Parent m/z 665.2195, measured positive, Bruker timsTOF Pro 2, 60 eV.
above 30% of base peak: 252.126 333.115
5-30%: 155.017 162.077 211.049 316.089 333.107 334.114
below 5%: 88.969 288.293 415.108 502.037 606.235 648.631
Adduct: [2M+H]+
Formula: C14H16N6O2S
Precursor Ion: C28H33N12O4S2+
Smiles: Cc1nc2ccc(NCCc3ccc(S(N)(=O)=O)cc3)nn2n1
